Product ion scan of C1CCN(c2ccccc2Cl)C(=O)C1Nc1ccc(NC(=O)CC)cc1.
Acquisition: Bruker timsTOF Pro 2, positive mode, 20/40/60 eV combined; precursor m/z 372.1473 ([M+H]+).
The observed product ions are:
> 30 %:
217.134 [C13H17N2O+], 180.058 [C10H11ClN+], 108.069 [C6H8N2+]
5–30 %:
372.148 [C20H23ClN3O2+], 164.095, 161.108 [C10H13N2+], 144.081 [C10H10N+]
